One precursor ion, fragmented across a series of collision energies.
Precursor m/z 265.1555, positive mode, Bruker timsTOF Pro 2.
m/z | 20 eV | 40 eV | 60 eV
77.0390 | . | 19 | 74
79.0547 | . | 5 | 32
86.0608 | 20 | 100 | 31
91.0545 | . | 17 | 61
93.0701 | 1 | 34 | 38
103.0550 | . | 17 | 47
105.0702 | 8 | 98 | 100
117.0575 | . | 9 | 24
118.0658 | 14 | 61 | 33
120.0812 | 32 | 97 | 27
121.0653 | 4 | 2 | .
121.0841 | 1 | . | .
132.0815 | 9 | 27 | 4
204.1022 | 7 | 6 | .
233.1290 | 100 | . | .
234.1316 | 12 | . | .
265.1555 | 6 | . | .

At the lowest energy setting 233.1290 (C13H17N2O2+) is the base peak; at the highest, 105.0702 (C8H9+) is.
adduct: [M+H]+
fragments: 233.1290 C13H17N2O2+, 132.0815 C9H10N+, 120.0812 C8H10N+, 118.0658 C8H8N+, 117.0575 C8H7N+, 105.0702 C8H9+, 103.0550 C8H7+, 93.0701 C7H9+
formula: C14H20N2O3
smiles: COCc1ccccc1CNC(=O)C1CNCCO1
